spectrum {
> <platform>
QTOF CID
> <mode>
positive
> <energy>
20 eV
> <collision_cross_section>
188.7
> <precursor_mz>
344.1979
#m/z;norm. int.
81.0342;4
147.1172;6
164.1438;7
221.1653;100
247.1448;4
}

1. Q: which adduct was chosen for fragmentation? [M+H]+
2. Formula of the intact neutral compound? C19H25N3O3
3. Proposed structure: Cc1cccc(C(C)(C)CNC(=O)CNC(=O)NCc2ccco2)c1
